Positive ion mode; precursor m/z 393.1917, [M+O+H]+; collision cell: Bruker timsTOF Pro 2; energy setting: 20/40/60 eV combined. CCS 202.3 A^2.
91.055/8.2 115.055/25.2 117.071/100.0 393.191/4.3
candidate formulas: C22H24N4O2 (-1.1 ppm), C17H24F4N4O (+2.4 ppm), C16H29ClN4O4 (+4.7 ppm); 66 CHNOPSFCl formulas within 10 ppm
formula: C22H24N4O2
precursor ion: C22H25N4O3+
name: 2-{5-[4-methoxy-1-(3-phenylprop-2-en-1-yl)piperidin-4-yl]-1,2,4-oxadiazol-3-yl}pyridine
smiles: C1(OC)(c2nc(-c3ccccn3)no2)CCN(CC=Cc2ccccc2)CC1
